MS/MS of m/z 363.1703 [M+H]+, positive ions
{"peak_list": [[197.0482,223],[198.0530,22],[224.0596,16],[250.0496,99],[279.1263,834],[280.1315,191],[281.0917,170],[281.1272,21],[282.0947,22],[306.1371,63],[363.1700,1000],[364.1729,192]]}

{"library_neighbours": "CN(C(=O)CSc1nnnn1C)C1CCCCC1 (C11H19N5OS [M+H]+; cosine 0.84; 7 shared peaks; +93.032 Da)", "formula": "C17H23ClN6O", "groups": "amide; aniline nitrogen; benzene ring; aryl chloride", "smiles": "CN(C(=O)c1ccc(NCc2nnnn2C)cc1Cl)C1CCCCC1", "instrument": "Bruker timsTOF Pro 2", "collision_energy": "20 eV", "ccs": "186.6"}
